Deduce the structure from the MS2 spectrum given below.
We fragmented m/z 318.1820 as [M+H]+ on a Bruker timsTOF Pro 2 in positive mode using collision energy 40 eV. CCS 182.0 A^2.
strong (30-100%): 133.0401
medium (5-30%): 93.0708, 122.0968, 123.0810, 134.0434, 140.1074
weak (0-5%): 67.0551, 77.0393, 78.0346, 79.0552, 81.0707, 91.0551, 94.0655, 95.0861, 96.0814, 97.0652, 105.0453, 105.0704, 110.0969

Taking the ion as [M+H]+, the neutral mass is 318.1820 - 1.0073 = 317.1747 Da.
Even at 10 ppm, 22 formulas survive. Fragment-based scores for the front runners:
C17H23N3O3 +2.5 ppm, 86%
C15H28NO4P -2.7 ppm, 34%
C11H24N7O2P +5.7 ppm, 37%
C10H20FN9O2 +7.3 ppm, 31%
Most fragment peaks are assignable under C17H23N3O3, so it is kept (+2.5 ppm, RDBE 8).
Product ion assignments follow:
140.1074 C8H14NO+, loss of C9H10N2O2
133.0401 C7H5N2O+, loss of C10H19NO2
123.0810 C8H11O+, loss of C9H13N3O2
122.0968 C8H12N+, loss of C9H12N2O3
93.0708 C7H9+, loss of C10H15N3O3
Fragmentation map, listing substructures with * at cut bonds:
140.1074 *NC1CC(*)C12CCOCC2
133.0401 *C(=O)c1cc(C#N)[nH]c1C
123.0810 *C1CC(*)C12CCOCC2
The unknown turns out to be 5-cyano-N-[(1R,3R)-3-ethoxy-7-oxaspiro[3.5]nonan-1-yl]-2-methyl-1H-pyrrole-3-carboxamide; its formula is C17H23N3O3 and its SMILES is CCOC1CC(NC(=O)c2cc(C#N)[nH]c2C)C12CCOCC2.
